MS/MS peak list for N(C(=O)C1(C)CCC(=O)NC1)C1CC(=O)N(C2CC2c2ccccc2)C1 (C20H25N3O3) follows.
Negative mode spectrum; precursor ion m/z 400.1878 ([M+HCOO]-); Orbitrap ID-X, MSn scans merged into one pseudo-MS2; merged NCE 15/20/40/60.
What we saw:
**+++ [>30%]** 126.0559	155.0825	354.1818
**++ [5-30%]** 41.9983	70.0296	84.0453	137.0719
**+ [<5%]** 44.9977
